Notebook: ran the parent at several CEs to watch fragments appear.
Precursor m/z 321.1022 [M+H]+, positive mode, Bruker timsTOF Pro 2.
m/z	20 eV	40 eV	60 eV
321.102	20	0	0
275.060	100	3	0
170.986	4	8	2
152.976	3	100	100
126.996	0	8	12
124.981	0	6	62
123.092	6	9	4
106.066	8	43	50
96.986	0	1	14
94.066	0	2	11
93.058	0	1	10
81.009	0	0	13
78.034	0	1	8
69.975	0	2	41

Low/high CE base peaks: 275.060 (C12H11N4O2S+) / 152.976 (C5HN2O2S+).
Fragment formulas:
275.060 C12H11N4O2S+; 152.976 C5HN2O2S+; 126.996 C4H3N2OS+; 124.981 C4HN2OS+; 106.066 C7H8N+; 96.986 C3HN2S+; 94.066 C6H8N+; 93.058 C6H7N+
What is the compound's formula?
C14H16N4O3S
What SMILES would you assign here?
CCOC(=O)Nc1scnc1C(=O)NCCc1cccnc1
